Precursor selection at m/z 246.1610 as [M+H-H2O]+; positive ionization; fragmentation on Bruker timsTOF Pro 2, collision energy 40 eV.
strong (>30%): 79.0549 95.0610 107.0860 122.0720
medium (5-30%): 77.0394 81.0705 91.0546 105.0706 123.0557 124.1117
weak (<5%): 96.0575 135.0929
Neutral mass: 263.1634. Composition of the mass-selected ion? C14H20N3O+. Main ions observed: 123.0557 C6H7N2O+; 122.0720 C6H8N3+; 107.0860 C8H11+; 95.0610 C5H7N2+; 91.0546 C7H7+; 81.0705 C6H9+; 79.0549 C6H7+; 77.0394 C6H5+. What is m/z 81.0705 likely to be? C6H9+. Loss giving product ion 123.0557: C8H13N. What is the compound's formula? C14H21N3O2. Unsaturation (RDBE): 6. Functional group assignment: amide; alcohol; pyrazole. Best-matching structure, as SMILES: Cc1cc(CC(=O)NC2C3CCC(C3)C2CO)n[nH]1.
